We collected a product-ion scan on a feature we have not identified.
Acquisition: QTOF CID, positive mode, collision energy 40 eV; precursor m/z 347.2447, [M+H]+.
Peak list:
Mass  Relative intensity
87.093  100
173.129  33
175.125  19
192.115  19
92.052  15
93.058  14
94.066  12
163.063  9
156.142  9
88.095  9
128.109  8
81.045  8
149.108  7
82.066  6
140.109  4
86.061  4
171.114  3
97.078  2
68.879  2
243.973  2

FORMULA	C19H30N4O2
GROUPS	amide, tertiary amine, urea, benzene ring, piperazine
SMILES	C1CN(C(=O)NCc2ccc(C(=O)NC)cc2)CCN1C(C)(C)CC
